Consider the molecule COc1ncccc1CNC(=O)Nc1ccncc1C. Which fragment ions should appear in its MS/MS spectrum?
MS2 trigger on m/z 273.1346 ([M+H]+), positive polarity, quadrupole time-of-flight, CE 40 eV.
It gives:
strong (>30%): 109.077 [C6H9N2+]
medium (5-30%): 92.050 [C6H6N+] 135.056 [C7H7N2O+]
weak (<5%): 93.048 108.069 [C6H8N2+]
